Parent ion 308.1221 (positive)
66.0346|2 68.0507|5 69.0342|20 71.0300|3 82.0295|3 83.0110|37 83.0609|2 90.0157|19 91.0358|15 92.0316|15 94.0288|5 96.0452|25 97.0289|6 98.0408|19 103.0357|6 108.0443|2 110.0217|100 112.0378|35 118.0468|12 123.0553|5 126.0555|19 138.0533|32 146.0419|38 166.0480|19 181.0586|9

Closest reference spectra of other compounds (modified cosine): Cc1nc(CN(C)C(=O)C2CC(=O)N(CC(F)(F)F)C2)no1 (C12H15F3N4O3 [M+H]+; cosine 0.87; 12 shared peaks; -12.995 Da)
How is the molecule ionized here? [M+H]+
Possible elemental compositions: C12H16F3N3O3 (+1.5 ppm), C17H22ClNS (-4.3 ppm), C10H13F4N7 (-6.6 ppm), C7H19F2N5O4S (+7.3 ppm); 37 CHNOPSFCl formulas within 10 ppm
Elemental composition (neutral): C12H16F3N3O3
Annotate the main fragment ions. 112.0378 C3H5F3N+, 110.0217 C3H3F3N+, 83.0110 C2H2F3+
SMILES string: CNC(=O)C1(C(=O)NC2CCN(CC(F)(F)F)C2=O)CC1
MS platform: Bruker timsTOF Pro 2
Energy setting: 60 eV
Collision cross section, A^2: 165.2
